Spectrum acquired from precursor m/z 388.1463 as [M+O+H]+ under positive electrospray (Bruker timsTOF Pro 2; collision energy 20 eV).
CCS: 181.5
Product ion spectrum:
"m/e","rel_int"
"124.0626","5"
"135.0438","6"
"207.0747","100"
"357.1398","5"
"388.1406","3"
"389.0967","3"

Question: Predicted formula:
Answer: C17H20F3N3O3
Question: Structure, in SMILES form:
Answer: c1c(CN(C)Cc2c(C)nn(C)c2OCC(F)(F)F)ccc2c1OCO2
